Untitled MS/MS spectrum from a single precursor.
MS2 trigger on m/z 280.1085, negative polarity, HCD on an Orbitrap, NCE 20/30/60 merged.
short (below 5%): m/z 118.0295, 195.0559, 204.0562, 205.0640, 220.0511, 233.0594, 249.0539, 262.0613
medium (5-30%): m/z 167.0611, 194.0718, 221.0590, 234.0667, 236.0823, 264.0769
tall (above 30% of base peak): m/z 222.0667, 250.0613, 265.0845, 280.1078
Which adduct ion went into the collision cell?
[M-H]-
Suggest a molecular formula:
C16H15N3O2
What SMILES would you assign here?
COc1cc2ncnc(Nc3ccccc3)c2cc1OC
